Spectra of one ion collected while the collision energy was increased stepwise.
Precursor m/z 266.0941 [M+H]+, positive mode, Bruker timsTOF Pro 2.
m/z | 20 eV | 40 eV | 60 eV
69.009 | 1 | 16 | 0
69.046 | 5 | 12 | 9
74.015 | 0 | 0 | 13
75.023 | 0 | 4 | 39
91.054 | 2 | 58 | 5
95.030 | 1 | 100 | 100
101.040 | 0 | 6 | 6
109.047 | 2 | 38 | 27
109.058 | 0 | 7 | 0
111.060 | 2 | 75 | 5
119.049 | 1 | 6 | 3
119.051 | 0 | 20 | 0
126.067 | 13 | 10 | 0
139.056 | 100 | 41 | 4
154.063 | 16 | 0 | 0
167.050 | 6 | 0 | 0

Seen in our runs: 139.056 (C8H8FO+) tops the low-energy scan, 95.030 (C6H4F+) tops the high-energy scan.
- For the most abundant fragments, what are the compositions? 139.056 C8H8FO+; 111.060 C7H8F+; 109.047 C7H6F+; 95.030 C6H4F+; 91.054 C7H7+; 75.023 C6H3+; 69.009 C2HN2O+
- Which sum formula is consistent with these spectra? C12H12FN3O3
- What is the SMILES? Cc1nonc1NC(=O)C(C)Oc1ccc(F)cc1
